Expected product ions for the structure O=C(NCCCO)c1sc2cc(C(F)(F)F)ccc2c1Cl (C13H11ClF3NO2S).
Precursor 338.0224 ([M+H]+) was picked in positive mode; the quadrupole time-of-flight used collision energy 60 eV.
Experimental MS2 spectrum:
156.019 28
165.964 31
180.992 27
190.987 456
199.991 391
214.953 39
234.959 999
262.954 268
